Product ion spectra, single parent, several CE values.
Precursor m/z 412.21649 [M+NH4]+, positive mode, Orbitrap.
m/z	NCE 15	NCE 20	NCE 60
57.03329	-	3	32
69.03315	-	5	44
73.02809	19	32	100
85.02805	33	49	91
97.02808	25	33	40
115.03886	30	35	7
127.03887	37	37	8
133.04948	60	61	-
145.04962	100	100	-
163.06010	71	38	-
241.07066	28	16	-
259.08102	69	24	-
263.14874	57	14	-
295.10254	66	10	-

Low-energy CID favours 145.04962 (C6H9O4+), whereas high-energy CID favours 73.02809 (C3H5O2+).
FORMULA	C17H30O10
NAME	(Z)-3-Hexenylvicianoside
SMILES	CCC=CCCOC1OC(COC2OCC(O)C(O)C2O)C(O)C(O)C1O
